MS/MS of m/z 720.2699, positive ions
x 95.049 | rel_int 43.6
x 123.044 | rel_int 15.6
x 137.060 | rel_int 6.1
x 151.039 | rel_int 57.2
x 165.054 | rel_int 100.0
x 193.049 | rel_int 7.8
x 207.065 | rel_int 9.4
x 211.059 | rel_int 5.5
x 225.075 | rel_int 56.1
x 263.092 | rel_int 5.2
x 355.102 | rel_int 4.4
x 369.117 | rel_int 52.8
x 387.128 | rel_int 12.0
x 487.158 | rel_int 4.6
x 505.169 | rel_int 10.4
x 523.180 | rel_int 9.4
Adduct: [M+NH4]+
Neutral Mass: 702.2371
Formula: C31H42O18
Precursor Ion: C31H46NO18+
Fragments: 505.169 C25H29O11+, 387.128 C17H23O10+, 369.117 C17H21O9+, 225.075 C11H13O5+, 165.054 C9H9O3+, 151.039 C8H7O3+, 123.044 C7H7O2+, 95.049 C6H7O+
Class: Saccharolipids
Name: Neonuezhenide
Smiles: CC=C1C(OC2OC(CO)C(O)C(O)C2O)OC=C(C(=O)OC)C1CC(=O)OCC1OC(OCCc2ccc(O)c(O)c2)C(O)C(O)C1O
Instrument: Orbitrap ID-X
Collision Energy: merged NCE 15/20/60
